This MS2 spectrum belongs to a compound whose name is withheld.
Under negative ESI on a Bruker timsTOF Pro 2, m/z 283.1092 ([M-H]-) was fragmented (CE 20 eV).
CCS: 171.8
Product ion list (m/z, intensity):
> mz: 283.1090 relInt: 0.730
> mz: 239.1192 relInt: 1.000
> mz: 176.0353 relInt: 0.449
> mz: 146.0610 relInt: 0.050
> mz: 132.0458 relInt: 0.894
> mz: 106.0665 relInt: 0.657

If [M-H]- is correct, the neutral compound is 283.1092 + 1.0073 = 284.1165 Da.
Candidates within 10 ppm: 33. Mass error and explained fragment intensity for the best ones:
C7H18FN6O3P +1.0 ppm, 100%
C16H16N2O3 +1.4 ppm, 100%
C13H17FN2O4 -2.7 ppm, 100%
C10H17N6O2P +5.0 ppm, 85%
Fragment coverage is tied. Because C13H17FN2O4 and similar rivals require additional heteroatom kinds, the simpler C16H16N2O3 is chosen (+1.4 ppm; RDBE 10).
Key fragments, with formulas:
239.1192 C15H15N2O-, loss of carbon dioxide (CO2)
176.0353 C9H6NO3-, loss of C7H9N
146.0610 C9H8NO-, loss of C7H7NO2
132.0458 C8H6NO-, loss of C8H9NO2
106.0665 C7H8N-, loss of C9H7NO3
Cleavage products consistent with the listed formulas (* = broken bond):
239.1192 *c1ccc(NC(=O)Cc2ccc(C)nc2)cc1C
176.0353 *C(=O)Nc1ccc(C(=O)O)c(C)c1
146.0610 *CC(=O)Nc1ccc(*)c(C)c1
132.0458 *C(=O)Cc1ccc(C)nc1
Match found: C16H16N2O3 / Cc1ccc(CC(=O)Nc2ccc(C(=O)O)c(C)c2)cn1
